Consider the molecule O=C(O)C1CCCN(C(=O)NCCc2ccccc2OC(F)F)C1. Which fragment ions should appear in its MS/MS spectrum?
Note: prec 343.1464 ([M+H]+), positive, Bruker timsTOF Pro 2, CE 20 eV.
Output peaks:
above 30% of base peak: 130.0868 [C6H12NO2+],148.0764,156.0663,325.1365 [C16H19F2N2O3+],343.1472 [C16H21F2N2O4+]
5-30%: 112.0765 [C6H10NO+],128.0715 [C6H10NO2+],168.0829
CCS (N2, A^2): 171.2
